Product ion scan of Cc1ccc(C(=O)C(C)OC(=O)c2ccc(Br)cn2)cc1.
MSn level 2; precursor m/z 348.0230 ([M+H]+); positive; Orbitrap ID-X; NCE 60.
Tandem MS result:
# m/z (Th)	I(rel)
201.9498	100
173.9550	9
157.9600	16
123.0315	2
119.0855	4
112.0392	4
96.0443	6
79.0416	6
